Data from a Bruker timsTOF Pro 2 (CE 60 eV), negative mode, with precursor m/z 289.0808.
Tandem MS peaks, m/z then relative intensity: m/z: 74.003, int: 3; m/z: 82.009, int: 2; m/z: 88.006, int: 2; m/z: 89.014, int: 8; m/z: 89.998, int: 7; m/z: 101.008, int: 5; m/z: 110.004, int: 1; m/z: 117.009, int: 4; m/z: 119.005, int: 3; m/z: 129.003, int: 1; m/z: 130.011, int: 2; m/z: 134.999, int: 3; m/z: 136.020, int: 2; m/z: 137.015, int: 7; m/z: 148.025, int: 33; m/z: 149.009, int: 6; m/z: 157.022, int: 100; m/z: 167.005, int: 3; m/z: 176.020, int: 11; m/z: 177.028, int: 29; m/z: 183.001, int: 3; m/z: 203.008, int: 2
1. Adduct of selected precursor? [M-H]-
2. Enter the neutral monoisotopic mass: 290.0878
3. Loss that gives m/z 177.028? C6H8O2
4. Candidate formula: C12H13F3N2O3
5. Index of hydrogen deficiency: 6
6. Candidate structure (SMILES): C=CCOC(C)C(=O)Nc1cc(C(F)(F)F)c[nH]c1=O
7. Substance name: N-[2-oxo-5-(trifluoromethyl)-1,2-dihydropyridin-3-yl]-2-(prop-2-en-1-yloxy)propanamide
